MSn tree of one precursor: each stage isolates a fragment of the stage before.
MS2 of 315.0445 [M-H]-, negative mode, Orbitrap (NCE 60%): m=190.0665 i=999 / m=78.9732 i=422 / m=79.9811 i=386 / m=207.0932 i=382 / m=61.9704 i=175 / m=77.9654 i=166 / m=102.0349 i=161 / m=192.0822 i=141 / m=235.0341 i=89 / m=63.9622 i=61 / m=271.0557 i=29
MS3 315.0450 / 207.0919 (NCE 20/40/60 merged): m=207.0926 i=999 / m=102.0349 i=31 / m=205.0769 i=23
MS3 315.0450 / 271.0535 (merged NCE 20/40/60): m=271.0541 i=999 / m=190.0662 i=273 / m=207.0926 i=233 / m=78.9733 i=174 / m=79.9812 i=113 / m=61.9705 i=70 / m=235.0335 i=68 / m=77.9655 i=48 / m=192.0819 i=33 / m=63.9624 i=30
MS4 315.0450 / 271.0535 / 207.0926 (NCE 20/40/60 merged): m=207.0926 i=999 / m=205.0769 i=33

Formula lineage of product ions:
C15H11N2O4S-, minus CO4S gives C14H11N2-
C15H11N2O4S-, minus CO2 gives C14H11N2O2S-, minus O2S gives C14H11N2-
FORMULA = C15H12N2O4S
SMILES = CN(C1=NS(=O)(=O)c2ccccc21)c1ccccc1C(=O)O
